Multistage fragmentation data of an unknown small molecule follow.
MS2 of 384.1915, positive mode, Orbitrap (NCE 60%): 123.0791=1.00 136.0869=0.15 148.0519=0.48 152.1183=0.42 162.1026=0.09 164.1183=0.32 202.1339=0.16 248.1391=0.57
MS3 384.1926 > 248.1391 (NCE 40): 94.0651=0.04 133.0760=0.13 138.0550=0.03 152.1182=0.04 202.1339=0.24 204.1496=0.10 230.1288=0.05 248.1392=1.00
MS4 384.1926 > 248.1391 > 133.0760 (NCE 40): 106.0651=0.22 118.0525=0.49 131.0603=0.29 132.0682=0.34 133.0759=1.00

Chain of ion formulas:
C21H26N3O4+ -(C8H8O2)-> C13H18N3O2+ -(C5H9NO2)-> C8H9N2+
Question: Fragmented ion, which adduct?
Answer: [M+H]+
Question: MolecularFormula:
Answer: C21H25N3O4
Question: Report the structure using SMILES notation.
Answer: c1cc(OC)c2c(c1)C1CN(c3cc(C)nc(CCC)n3)CC1(C(=O)O)CO2
